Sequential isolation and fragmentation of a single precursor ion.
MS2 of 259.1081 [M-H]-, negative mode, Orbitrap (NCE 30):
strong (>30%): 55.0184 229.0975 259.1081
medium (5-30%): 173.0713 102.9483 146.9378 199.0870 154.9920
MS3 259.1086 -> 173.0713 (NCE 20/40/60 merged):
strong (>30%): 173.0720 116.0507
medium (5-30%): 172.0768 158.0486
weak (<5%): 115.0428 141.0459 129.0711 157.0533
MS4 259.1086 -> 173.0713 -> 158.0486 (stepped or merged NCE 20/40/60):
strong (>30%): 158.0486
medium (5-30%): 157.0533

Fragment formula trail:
C14H15N2O3- -(C4H6O2)-> C10H9N2O- -(CH3)-> C9H6N2O-
Formula	C14H16N2O3
Smiles	CN1Cc2c(NC(=O)C3(C)COC3)cccc2C1=O
Name	3-methyl-N-(2-methyl-1-oxo-2,3-dihydro-1H-isoindol-4-yl)oxetane-3-carboxamide
